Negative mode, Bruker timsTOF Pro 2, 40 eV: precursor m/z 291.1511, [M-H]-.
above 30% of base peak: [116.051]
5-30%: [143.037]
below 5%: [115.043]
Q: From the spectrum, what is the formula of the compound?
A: C19H20N2O
Q: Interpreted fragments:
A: 143.037 C9H5NO-; 116.051 C8H6N-; 115.043 C8H5N-
Q: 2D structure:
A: C(=O)(NC(CC)c1ccc(C)cc1)c1c[nH]c2ccccc12
